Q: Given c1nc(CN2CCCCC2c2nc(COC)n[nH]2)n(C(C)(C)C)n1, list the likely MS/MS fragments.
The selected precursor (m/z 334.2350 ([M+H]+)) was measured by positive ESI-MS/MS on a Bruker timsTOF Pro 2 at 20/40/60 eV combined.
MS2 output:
m/z;相対強度
80.052;3
96.082;9
108.082;3
120.082;4
133.070;3
134.073;5
148.088;7
149.107;8
160.088;3
165.114;31
177.114;5
209.141;100
221.177;7
278.173;31
334.236;25
